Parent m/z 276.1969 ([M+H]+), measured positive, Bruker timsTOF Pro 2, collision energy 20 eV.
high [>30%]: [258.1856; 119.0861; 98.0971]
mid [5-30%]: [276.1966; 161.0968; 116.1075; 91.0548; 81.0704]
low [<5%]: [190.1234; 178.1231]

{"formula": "C17H25NO2", "smiles": "CCC(CC(=O)NCC1CCCC1O)c1ccccc1", "name": "N-[(2-hydroxycyclopentyl)methyl]-3-phenylpentanamide"}
